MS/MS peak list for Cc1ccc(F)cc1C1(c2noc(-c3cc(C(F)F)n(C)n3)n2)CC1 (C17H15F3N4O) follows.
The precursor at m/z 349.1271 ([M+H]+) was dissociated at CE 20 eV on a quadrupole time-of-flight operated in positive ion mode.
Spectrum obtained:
{mz[109.045]=2 | mz[149.077]=16 "C10H10F+" | mz[159.037]=100 | mz[174.072]=2 | mz[192.082]=6 | mz[331.117]=3 "C17H14F3N4+" | mz[349.128]=18 "C17H16F3N4O+"}
